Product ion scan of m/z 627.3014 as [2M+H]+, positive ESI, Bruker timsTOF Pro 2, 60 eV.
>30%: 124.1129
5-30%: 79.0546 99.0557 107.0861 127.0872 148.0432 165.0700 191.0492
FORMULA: C14H23N3O3S
SMILES: C1CC2CC1C1C(NC(=O)NCCN3CCCS3(=O)=O)C21
